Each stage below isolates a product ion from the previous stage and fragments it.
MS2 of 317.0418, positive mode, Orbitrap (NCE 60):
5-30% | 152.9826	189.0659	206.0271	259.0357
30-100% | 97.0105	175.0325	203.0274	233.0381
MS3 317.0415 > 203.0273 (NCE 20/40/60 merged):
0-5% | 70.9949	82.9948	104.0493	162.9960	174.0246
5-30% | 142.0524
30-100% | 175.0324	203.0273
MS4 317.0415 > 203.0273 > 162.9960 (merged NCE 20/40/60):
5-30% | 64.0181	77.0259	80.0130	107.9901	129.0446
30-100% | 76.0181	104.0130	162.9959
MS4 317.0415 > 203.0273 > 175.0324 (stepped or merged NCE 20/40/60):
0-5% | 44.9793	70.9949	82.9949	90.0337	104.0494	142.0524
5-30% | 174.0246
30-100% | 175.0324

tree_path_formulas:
C15H13N2O2S2+ -(C5H6OS)-> C10H7N2OS+ -(C3H4)-> C7H3N2OS+
C15H13N2O2S2+ -(C5H6OS)-> C10H7N2OS+ -(CO)-> C9H7N2S+
{"adduct": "[M+H]+", "formula": "C15H12N2O2S2", "smiles": "c1cc(Cc2csc(Nc3ccc4c(c3)OCO4)n2)cs1"}
